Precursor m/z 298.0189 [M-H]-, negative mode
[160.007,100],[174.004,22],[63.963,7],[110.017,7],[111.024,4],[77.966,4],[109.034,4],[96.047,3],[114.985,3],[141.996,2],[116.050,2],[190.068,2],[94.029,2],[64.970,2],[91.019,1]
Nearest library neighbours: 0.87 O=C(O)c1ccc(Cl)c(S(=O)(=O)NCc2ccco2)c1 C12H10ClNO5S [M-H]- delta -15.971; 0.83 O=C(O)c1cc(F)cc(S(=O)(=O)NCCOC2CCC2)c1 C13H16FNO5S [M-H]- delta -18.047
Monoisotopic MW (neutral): 299.0264
What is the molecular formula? C12H10FNO5S
Which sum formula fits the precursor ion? C12H9FNO5S-
Can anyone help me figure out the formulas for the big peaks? 174.004 C6H5FNO2S-; 160.007 C5H6NO3S-; 77.966 NO2S-; 63.963 O2S-
Proposed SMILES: O=C(O)c1ccc(F)c(S(=O)(=O)NCc2ccco2)c1
Which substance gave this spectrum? 4-fluoro-3-{[(furan-2-yl)methyl]sulfamoyl}benzoic acid
MS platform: Bruker timsTOF Pro 2
Which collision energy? 40 eV
Collision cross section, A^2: 222.3
